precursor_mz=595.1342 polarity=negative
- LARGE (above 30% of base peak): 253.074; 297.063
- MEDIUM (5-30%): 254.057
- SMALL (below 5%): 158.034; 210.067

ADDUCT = [2M-H]-
FORMULA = C14H10N4O4
SMILES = O=C(Nc1ccc(-c2noc(=O)[nH]2)cc1)c1ccc(O)nc1
INSTRUMENT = Bruker timsTOF Pro 2
COLLISION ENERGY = 40 eV
CCS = 237.8
